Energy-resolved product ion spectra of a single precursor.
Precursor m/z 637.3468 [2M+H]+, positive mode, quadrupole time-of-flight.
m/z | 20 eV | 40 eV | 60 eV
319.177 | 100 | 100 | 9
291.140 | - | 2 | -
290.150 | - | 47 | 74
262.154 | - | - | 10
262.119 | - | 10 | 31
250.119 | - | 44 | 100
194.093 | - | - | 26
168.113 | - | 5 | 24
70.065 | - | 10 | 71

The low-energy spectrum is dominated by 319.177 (C16H23N4O3+), the high-energy spectrum by 250.119 (C12H16N3O3+).
- Major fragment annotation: 319.177 C16H23N4O3+; 290.150 C15H20N3O3+; 262.119 C13H16N3O3+; 250.119 C12H16N3O3+; 194.093 C9H12N3O2+; 168.113 C8H14N3O+; 70.065 C4H8N+
- Which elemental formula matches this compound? C16H22N4O3
- Canonical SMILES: c1(C)noc(C2CCN(C(=O)C3CC(=O)N(C4CC4)C3)CC2)n1
